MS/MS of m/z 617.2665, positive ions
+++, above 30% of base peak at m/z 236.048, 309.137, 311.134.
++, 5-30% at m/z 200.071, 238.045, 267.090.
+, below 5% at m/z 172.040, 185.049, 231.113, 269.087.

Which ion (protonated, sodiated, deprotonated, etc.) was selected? [2M+H]+
Monoisotopic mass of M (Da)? 308.1292
Formula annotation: C16H21ClN2O2
Fragment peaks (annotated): 309.137 C16H22ClN2O2+, 267.090 C13H16ClN2O2+, 236.048 C12H11ClNO2+, 231.113 C13H15N2O2+
Note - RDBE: 7
Tentative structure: CC(C)N(C)C(=O)c1ccc(Cl)c(NC(=O)C2CCC2)c1
Instrument: Bruker timsTOF Pro 2
Energy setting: stepped 20/40/60 eV
CCS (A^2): 241.1
